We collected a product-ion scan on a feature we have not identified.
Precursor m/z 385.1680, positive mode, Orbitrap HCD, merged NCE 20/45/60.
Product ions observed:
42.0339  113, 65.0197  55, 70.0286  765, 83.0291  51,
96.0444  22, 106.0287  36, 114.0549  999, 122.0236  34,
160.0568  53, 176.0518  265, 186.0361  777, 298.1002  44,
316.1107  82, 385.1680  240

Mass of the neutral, [M+H]+ basis: 385.1680 - 1.0073 = 384.1607 Da
formula_candidates=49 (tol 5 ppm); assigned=C17H22F2N4O4; error=-0.5 ppm; rdbe=8
Given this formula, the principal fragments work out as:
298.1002 C13H14F2N3O3+, loss of morpholine (C4H9NO)
186.0361 C8H6F2NO2+, loss of C9H17N3O2
160.0568 C7H8F2NO+, loss of C10H15N3O3
114.0549 C5H8NO2+, loss of C12H15F2N3O2
70.0286 C3H4NO+, loss of C14H19F2N3O3
65.0197 C2H3F2+, loss of C15H20N4O4
42.0339 C2H4N+, loss of C15H19F2N3O4
Assigned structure O=C(c1ccnc(OCC(F)F)c1)N1CCN(C(=O)N2CCOCC2)CC1; molecular formula C17H22F2N4O4.
